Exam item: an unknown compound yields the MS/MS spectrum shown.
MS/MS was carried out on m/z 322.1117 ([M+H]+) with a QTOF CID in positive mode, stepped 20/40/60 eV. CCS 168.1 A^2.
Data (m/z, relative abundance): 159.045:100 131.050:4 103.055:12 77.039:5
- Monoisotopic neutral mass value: 321.1035
- Which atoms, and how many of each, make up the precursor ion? C16H20NO4S+
- Main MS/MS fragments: 159.045 C10H7O2+; 103.055 C8H7+; 77.039 C6H5+
- Which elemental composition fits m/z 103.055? C8H7+
- Assign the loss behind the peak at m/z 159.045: C6H13NO2S
- Diagnostic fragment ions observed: 77.039 = phenyl
- Which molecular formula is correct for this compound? C16H19NO4S
- Double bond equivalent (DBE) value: 8
- Present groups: amide; benzene ring; furan
- Which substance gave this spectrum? N-cyclopropyl-N-(2-methanesulfonylethyl)-2-methyl-1-benzofuran-3-carboxamide
- What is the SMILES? Cc1oc2ccccc2c1C(=O)N(CCS(C)(=O)=O)C1CC1
